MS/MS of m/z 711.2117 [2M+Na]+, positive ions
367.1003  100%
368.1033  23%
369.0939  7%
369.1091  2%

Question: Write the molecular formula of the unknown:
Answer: C17H17FN4OS
Question: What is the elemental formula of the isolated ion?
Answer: C34H34F2N8NaO2S2+
Question: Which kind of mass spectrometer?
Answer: Bruker timsTOF Pro 2
Question: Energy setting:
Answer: 60 eV
Question: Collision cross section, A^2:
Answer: 248.3
